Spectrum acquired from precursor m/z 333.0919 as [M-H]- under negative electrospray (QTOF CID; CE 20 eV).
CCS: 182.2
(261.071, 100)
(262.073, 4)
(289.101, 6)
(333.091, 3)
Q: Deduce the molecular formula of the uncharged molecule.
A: C16H18N2O4S
Q: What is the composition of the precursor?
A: C16H17N2O4S-
Q: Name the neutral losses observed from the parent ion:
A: CO2 (carbon dioxide) to 289.101
Q: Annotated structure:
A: CCn1cc(S(=O)(=O)N2CCc3ccccc3C2)cc1C(=O)O
